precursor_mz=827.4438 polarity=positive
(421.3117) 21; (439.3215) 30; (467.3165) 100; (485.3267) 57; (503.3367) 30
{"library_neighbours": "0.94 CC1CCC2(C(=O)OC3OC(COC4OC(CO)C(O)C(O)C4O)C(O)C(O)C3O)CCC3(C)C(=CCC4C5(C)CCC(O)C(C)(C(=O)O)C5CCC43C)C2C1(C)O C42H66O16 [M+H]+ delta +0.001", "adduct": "[M+H]+", "formula": "C42H66O16", "fragments": "503.3367 C30H47O6+, 485.3267 C30H45O5+, 467.3165 C30H43O4+", "class": "Lipids and lipid-like molecules > Prenol lipids > Triterpenoids", "smiles": "C12(C)CCC3(C(=O)OC4OC(COC5OC(CO)C(O)C(O)C5O)C(O)C(O)C4O)CCC(C)(C)C(O)C3C1=CCC1C3(C)CCC(O)C(C)(C(=O)O)C3CCC12C", "instrument": "Orbitrap ID-X", "collision_energy": "NCE 20%"}
